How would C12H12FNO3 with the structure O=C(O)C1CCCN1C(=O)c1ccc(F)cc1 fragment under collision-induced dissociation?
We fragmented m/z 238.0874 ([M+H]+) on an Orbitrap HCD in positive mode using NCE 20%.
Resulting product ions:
dominant (30-100%): 70.0648 [C4H8N+]; 123.0238 [C7H4FO+]
intermediate (5-30%): 192.0819 [C11H11FNO+]; 238.0876 [C12H13FNO3+]
